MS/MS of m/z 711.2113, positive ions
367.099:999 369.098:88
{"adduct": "[2M+Na]+", "neutral_mass": "344.1107", "formula": "C17H17FN4OS", "instrument": "Bruker timsTOF Pro 2", "collision_energy": "20/40/60 eV combined", "ccs": "248.3"}
